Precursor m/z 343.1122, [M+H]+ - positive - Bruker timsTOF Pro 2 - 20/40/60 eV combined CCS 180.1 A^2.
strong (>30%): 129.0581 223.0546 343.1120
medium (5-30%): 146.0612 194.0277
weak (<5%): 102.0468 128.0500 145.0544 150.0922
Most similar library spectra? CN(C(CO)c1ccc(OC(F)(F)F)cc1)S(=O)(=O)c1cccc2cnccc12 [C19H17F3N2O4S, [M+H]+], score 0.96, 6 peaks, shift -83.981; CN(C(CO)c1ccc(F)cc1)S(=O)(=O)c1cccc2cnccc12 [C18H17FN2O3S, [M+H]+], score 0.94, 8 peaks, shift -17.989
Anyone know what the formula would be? C18H18N2O3S
Major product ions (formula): 194.0277 C9H8NO2S+, 150.0922 C9H12NO+, 129.0581 C9H7N+, 128.0500 C9H6N+, 102.0468 C8H6+
Groups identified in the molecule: alcohol; sulfonamide; benzene ring; pyridine
Translate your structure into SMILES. c1cccc(C(CO)N(C)S(=O)(=O)c2cccc3cnccc23)c1
